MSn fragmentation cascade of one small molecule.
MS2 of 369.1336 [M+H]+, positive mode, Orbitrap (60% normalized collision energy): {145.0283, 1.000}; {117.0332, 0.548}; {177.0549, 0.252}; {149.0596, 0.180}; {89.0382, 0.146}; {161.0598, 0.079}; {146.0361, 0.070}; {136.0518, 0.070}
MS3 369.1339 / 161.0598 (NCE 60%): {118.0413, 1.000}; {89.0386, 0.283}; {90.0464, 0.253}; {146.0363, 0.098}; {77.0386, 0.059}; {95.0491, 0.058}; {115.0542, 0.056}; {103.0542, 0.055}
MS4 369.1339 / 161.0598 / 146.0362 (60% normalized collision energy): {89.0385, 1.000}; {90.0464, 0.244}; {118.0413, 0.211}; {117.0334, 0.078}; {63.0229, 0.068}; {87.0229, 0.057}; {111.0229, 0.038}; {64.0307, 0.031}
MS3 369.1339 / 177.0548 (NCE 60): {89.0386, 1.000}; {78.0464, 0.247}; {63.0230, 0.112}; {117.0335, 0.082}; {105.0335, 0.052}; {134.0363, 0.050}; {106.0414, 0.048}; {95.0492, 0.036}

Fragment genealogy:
C21H21O6+, minus C11H12O4 gives C10H9O2+, minus CH3 gives C9H6O2+
C21H21O6+, minus C11H12O3 gives C10H9O3+
Question: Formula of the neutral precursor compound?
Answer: C21H20O6
Question: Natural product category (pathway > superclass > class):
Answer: Shikimates and Phenylpropanoids; Diarylheptanoids; Linear diarylheptanoids
Question: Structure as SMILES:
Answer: COc1cc(C=CC(=O)CC(=O)C=Cc2ccc(O)c(OC)c2)ccc1O
Question: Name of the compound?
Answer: curcumin
Question: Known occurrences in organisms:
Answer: Curcuma longa, Curcuma xanthorrhiza, Zingiber zerumbet, Zingiber purpureum, among others
